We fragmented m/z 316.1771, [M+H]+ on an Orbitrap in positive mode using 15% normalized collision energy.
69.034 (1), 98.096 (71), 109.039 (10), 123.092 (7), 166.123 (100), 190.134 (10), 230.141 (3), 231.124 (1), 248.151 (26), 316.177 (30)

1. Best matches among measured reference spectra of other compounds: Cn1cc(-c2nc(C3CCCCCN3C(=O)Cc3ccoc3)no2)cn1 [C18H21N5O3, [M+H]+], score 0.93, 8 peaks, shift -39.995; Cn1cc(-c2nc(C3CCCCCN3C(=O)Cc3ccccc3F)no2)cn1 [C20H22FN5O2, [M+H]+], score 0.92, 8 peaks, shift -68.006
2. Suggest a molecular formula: C16H21N5O2
3. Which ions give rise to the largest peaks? 248.151 C12H18N5O+; 230.141 C12H16N5+; 190.134 C11H16N3+; 166.123 C10H16NO+; 123.092 C7H11N2+; 109.039 C5H5N2O+; 98.096 C6H12N+
4. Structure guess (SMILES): Cn1cc(-c2nc(C3CCCCCN3C(=O)C3CC3)no2)cn1
